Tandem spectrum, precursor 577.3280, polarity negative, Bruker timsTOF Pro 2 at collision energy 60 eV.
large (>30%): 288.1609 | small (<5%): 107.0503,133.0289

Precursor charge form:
[2M-H]-
Neutral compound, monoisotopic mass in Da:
289.1678
Neutral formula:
C17H23NO3
Formula, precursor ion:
C34H45N2O6-
Enter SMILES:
O=C(Cc1cccc(O)c1)N1CCC2(CCOCC2)CC1
